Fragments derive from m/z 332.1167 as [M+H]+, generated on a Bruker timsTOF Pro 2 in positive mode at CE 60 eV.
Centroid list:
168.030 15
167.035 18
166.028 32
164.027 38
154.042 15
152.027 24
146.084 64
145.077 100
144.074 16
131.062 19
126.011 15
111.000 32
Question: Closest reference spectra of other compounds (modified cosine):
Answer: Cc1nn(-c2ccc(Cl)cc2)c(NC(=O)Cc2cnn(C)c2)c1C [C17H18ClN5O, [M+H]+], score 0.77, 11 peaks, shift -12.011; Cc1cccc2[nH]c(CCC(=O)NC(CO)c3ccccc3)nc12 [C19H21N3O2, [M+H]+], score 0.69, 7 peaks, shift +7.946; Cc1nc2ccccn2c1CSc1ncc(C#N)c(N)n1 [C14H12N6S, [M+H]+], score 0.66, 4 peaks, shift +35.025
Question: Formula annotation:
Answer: C17H18ClN3O2
Question: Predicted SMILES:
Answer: C#CCOCCC(=O)Nc1c(C)c(C)nn1-c1ccc(Cl)cc1
Question: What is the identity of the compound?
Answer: N-[1-(4-chlorophenyl)-3,4-dimethyl-1H-pyrazol-5-yl]-3-(prop-2-yn-1-yloxy)propanamide
